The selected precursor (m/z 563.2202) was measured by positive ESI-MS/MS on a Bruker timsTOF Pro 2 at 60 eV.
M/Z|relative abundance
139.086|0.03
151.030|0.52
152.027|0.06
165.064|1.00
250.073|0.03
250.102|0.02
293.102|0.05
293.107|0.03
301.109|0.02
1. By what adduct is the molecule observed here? [2M+Na]+
2. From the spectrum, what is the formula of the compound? C11H18N4O2S
3. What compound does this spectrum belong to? 3-{[(4,5-dimethyl-1,3-thiazol-2-yl)carbamoyl]amino}-2,2-dimethylpropanamide
4. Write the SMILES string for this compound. Cc1nc(NC(=O)NCC(C)(C)C(N)=O)sc1C
